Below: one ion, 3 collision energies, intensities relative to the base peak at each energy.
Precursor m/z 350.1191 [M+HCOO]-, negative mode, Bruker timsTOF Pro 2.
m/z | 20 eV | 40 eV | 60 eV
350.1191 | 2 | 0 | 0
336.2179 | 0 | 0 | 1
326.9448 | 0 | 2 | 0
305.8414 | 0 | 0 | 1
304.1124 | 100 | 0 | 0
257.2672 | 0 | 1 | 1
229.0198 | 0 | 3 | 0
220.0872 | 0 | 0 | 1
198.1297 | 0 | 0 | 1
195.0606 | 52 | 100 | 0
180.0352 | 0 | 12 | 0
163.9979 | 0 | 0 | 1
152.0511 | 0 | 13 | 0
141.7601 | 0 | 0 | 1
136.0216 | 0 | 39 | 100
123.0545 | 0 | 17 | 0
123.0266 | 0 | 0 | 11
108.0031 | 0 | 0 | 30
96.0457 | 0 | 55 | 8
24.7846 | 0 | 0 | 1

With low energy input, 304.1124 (C15H18N3O2S-) is the prominent product ion; with high energy input, 136.0216 (C7H6NS-) is.
- Major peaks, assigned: 304.1124 C15H18N3O2S-; 195.0606 C9H11N2OS-; 136.0216 C7H6NS-; 123.0545 C6H7N2O-; 123.0266 C7H7S-; 96.0457 C5H6NO-
- What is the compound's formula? C15H19N3O2S
- In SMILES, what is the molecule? CSc1ccc(CNC(=O)NCc2c(C)noc2C)cc1
